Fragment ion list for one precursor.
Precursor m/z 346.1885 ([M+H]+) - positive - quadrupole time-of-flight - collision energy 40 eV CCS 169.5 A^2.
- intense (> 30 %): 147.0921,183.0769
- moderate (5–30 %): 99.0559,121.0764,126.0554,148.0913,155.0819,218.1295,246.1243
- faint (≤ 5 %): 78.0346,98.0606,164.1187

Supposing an [M+H]+ ion, M works out to 346.1885 - 1.0073 = 345.1812 Da.
Note: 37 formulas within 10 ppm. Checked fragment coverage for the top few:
C14H24FN5O4 0.0 ppm, 88%
C17H23N5O3 +3.3 ppm, 94%
C12H24ClN9O +5.8 ppm, 89%
C11H24N9O2P +6.3 ppm, 94%
Coverage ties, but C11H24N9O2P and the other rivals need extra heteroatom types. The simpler C17H23N5O3 is right (+3.3 ppm; RDBE 9).
So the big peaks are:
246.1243 C13H16N3O2+, loss of C4H8N2O
218.1295 C12H16N3O+, loss of C5H8N2O2
183.0769 C8H11N2O3+, loss of C9H13N3
155.0819 C7H11N2O2+, loss of C10H13N3O
147.0921 C9H11N2+, loss of C8H13N3O3
126.0554 C6H8NO2+, loss of C11H16N4O
121.0764 C7H9N2+, loss of C10H15N3O3
Bond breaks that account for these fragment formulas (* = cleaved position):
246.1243 *C(=O)CCC(=O)N1CCN(c2ccccn2)CC1
218.1295 *CCC(=O)N1CCN(c2ccccn2)CC1
183.0769 *C(=O)CCC(=O)N1CCNC(=O)C1
155.0819 *CCC(=O)N1CCNC(=O)C1
Output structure O=C1CN(C(=O)CCC(=O)N2CCN(c3ccccn3)CC2)CCN1, formula C17H23N5O3.
